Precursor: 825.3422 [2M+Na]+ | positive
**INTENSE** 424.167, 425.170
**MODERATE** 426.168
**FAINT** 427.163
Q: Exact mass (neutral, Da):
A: 401.1773
Q: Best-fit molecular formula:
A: C21H27N3O3S
Q: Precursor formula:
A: C42H54N6NaO6S2+
Q: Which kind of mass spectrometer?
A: Bruker timsTOF Pro 2
Q: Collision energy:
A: stepped 20/40/60 eV
Q: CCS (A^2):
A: 281.7
